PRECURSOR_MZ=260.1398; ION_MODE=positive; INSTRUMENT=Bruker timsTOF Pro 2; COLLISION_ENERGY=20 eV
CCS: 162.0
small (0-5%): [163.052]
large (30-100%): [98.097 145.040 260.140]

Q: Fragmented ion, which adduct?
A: [M+H]+
Q: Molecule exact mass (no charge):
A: 259.1321
Q: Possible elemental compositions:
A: C6H19ClFN7O (+0.6 ppm), C14H17N3O2 (+1.7 ppm), C12H22NO3P (-4.7 ppm), C13H22ClNO2 (-5.3 ppm), C7H14FN9O (+7.7 ppm); 12 CHNOPSFCl formulas within 10 ppm
Q: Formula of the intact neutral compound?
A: C14H17N3O2
Q: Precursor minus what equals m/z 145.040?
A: C6H13NO
Q: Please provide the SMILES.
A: CN1CCC(COC(=O)c2ccn3cncc3c2)C1
